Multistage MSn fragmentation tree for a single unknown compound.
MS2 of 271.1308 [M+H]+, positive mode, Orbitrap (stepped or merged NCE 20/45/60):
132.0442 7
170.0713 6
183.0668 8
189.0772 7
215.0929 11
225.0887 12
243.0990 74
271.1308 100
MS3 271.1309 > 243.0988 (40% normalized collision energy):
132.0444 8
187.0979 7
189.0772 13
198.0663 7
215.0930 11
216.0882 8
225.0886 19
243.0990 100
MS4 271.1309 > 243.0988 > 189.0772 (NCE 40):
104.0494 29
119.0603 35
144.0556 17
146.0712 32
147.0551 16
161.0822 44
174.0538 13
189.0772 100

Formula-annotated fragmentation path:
C13H15N6O+ -(C2H4)-> C11H11N6O+ -(C2H2N2)-> C9H9N4O+
1. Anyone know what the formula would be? C13H14N6O
2. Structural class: Pyrazolylpyridines
3. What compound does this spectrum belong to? voxtalisib
4. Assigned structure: CCn1c(=O)c(-c2ccn[nH]2)cc2c(C)nc(N)nc21
